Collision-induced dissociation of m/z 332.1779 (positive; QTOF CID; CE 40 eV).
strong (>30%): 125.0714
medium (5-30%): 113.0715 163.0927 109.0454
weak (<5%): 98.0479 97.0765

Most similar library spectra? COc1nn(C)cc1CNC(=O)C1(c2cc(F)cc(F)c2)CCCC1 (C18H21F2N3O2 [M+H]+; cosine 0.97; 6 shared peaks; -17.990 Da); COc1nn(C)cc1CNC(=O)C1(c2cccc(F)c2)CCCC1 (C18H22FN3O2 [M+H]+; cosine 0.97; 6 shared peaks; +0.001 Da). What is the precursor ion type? [M+H]+. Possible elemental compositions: C12H28Cl2FN5 (+0.1 ppm), C19H26NO2P (+1.5 ppm), C18H22FN3O2 (+3.1 ppm), C13H28F2NO4P (-5.4 ppm), C9H26ClN7O4 (-8.6 ppm); 36 CHNOPSFCl formulas within 10 ppm. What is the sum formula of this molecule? C18H22FN3O2. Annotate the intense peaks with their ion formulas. 163.0927 C11H12F+, 125.0714 C6H9N2O+, 113.0715 C5H9N2O+, 109.0454 C7H6F+, 98.0479 C4H6N2O+. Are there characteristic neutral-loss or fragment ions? 109.0454 = fluorobenzyl. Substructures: amide, methoxy, benzene ring, pyrazole, aryl fluoride. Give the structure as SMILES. COc1nn(C)cc1CNC(=O)C1(c2ccc(F)cc2)CCCC1.
